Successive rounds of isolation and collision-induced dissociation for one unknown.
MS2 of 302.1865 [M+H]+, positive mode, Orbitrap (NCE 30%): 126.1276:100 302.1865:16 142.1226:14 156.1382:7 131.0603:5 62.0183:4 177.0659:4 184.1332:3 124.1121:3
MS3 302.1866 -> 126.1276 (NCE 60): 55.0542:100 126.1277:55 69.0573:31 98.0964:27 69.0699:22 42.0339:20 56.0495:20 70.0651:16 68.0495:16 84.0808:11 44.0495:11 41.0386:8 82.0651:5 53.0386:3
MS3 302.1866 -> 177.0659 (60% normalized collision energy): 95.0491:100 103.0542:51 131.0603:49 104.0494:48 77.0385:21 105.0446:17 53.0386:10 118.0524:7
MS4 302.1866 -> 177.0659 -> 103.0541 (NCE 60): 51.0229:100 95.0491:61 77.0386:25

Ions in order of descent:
C17H24N3O2+ -(C9H8N2O2)-> C8H16N+
{"formula": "C17H23N3O2", "smiles": "CCC1(CO)CCN(C(=O)Cn2cc3ccccc3n2)CC1"}
